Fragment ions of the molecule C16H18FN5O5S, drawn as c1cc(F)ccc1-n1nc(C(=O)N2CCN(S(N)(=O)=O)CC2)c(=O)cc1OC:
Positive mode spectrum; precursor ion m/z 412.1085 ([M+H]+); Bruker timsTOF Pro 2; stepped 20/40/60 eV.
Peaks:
> 412.1098 100 <C16H19FN5O5S+>;
> 333.1369 40 <C16H18FN4O3+>;
> 247.0523 17 <C12H8FN2O3+>;
> 149.0381 8 <C4H9N2O2S+>;
> 123.0358 16;
> 113.0714 12 <C5H9N2O+>;
> 111.0490 3;
> 95.0298 26 <C6H4F+>;
> 85.0766 6 <C4H9N2+>;
> 83.0612 3 <C4H7N2+>;
> 75.0235 2
CCS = 195.8
